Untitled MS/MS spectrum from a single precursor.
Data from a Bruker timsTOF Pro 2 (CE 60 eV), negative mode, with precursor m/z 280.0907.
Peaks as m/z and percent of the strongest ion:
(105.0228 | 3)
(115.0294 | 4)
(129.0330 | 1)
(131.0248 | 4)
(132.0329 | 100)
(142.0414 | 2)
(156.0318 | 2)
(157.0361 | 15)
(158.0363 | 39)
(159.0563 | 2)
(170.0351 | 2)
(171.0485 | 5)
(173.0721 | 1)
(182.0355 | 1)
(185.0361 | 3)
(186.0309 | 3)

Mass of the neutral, [M-H]- basis: 280.0907 + 1.0073 = 281.0980 Da
22 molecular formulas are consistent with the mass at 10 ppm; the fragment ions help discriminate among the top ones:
C13H13F2N3O2 +1.4 ppm, 99%
C8H14ClF2N7 +4.4 ppm, 96%
C11H18F2NO3P -4.5 ppm, 95%
C13H16FN3OS -6.5 ppm, 96%
Formula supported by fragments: C13H13F2N3O2, +1.4 ppm, RDBE 8.
The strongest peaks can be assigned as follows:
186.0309 C9H4N3O2-, loss of C4H8F2
158.0363 C8H4N3O-, loss of C5H8F2O
132.0329 C7H4N2O-, loss of C6H8F2NO
131.0248 C7H3N2O-, loss of C6H9F2NO
115.0294 C7H3N2-, loss of C6H9F2NO2
Fragment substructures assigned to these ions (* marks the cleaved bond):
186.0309 *CN(*)C(=O)c1ccc2[nH]c(=O)[nH]c2c1
132.0329 *c1ccc2[nH]c(=O)[nH]c2c1
131.0248 *c1ccc2[nH]c(=O)[nH]c2c1
Here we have N-cyclopropyl-N-(2,2-difluoroethyl)-2-oxo-2,3-dihydro-1H-1,3-benzodiazole-5-carboxamide, C13H13F2N3O2, whose SMILES is O=C(c1ccc2[nH]c(=O)[nH]c2c1)N(CC(F)F)C1CC1.
